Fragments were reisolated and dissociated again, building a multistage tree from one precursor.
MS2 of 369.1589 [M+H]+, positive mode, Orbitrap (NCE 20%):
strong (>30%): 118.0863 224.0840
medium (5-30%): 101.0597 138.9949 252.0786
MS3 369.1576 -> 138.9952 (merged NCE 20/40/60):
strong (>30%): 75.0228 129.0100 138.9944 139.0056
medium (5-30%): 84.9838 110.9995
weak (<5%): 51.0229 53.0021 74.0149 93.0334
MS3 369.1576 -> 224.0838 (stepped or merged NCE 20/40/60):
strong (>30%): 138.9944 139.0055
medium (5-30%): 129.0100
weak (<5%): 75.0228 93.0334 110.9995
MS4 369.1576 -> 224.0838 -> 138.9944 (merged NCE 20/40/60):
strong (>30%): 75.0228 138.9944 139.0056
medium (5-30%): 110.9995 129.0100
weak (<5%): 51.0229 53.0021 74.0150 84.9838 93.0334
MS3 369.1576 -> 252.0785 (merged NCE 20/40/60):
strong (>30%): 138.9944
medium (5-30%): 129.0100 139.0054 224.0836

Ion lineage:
C18H26ClN2O4+ -(C11H22N2O3)-> C7H4ClO+
C18H26ClN2O4+ -(C6H11NO3)-> C12H15ClNO+ -(C5H11N)-> C7H4ClO+
C18H26ClN2O4+ -(C5H11NO2)-> C13H15ClNO2+
So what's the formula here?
C18H25ClN2O4
Structure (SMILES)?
COC(=O)CCCNC(=O)C(CC(C)C)NC(=O)c1ccc(Cl)cc1
